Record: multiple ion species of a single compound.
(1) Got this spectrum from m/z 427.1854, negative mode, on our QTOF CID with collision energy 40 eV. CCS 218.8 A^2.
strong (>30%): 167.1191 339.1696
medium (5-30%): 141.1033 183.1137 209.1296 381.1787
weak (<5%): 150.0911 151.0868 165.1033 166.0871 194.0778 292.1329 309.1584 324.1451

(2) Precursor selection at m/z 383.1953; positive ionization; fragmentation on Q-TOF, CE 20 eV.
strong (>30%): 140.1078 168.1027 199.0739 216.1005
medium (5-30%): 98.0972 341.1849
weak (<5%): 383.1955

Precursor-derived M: 382.1872 from 427.1854 as [M+HCOO]-, 382.1880 from 383.1953 as [M+H]+.
1. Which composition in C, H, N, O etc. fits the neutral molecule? C20H25F3N2O2
2. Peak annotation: from the [M+HCOO]- precursor, 381.1787 C20H24F3N2O2-, 339.1696 C18H22F3N2O-, 209.1296 C11H17N2O2-, 167.1191 C9H15N2O-, 141.1033 C7H13N2O-
3. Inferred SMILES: CC(=O)NC(CC1CCC1)C(=O)NC1CC(c2ccc(C(F)(F)F)cc2)C1
